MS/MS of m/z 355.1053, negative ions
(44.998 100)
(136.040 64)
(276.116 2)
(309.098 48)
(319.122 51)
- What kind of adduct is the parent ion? [M+HCOO]-
- What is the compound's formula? C16H14N4O3
- Write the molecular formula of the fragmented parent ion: C17H15N4O5-
- Substructures: urea, benzene ring, pyridine, pyrazole
- Candidate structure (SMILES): O=C(NCc1cnn2ccccc12)Nc1ccc2c(c1)OCO2
- Instrument: Orbitrap ID-X
- Energy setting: 20% (normalized)
